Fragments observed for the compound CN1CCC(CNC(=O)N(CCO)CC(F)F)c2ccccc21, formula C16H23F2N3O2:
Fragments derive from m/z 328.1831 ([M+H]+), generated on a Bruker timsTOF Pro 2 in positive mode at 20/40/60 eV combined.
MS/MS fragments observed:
intense, 30-100%: [203.119 / 160.113]
moderate, 5-30%: [132.081 / 144.082 / 145.089 / 118.066 / 131.074 / 130.066]
Collision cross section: 167.1
